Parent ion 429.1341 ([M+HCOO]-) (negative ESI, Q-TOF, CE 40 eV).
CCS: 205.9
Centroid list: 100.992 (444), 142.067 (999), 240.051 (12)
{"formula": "C20H21ClN4O2", "smiles": "O=C(Cc1ccc2cccnc2c1)NC1CC(Cn2cc(Cl)cn2)CC1O"}
